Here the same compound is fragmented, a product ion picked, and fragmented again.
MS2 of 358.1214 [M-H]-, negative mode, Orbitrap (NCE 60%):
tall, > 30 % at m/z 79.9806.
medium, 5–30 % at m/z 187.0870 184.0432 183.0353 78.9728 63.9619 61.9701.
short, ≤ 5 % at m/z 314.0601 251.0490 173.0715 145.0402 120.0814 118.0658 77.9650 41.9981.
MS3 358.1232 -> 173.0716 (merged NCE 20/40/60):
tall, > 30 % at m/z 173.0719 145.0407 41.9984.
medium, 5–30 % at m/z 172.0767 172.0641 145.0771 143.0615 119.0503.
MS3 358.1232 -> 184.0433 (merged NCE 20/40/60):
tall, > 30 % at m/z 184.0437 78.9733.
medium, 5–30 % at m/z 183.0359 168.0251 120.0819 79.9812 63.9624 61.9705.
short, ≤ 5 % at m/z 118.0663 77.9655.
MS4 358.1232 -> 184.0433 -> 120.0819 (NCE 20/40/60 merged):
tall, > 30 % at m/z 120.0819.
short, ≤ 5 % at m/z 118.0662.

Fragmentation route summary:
C18H20N3O3S- -(C8H11NO2S)-> C10H9N2O-
C18H20N3O3S- -(C10H10N2O)-> C8H10NO2S- -(O2S)-> C8H10N-
Q: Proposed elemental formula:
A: C18H21N3O3S
Q: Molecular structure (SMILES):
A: N1(C(=O)c2cc(S(N)(=O)=O)cc(C)c2C)CCCC1c1ccncc1
Q: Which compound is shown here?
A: 3,4-dimethyl-5-[2-(pyridin-4-yl)pyrrolidine-1-carbonyl]benzene-1-sulfonamide
